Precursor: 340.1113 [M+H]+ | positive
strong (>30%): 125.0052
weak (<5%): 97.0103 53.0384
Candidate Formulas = C18H17N3O2S (-0.4 ppm), C8H21ClF2N5O3P (+0.5 ppm), C15H15F2N3O4 (+2.8 ppm), C12H23Cl2N5S (-3.2 ppm); 36 CHNOPSFCl formulas within 5 ppm
Formula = C18H17N3O2S
Smiles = Cc1ccsc1C(=O)N1CCC(c2nc(-c3ccccc3)no2)C1
Name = 5-[1-(3-METHYLTHIOPHENE-2-CARBONYL)PYRROLIDIN-3-YL]-3-PHENYL-1,2,4-OXADIAZOLE
Instrument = Orbitrap ID-X
Collision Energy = NCE 60%
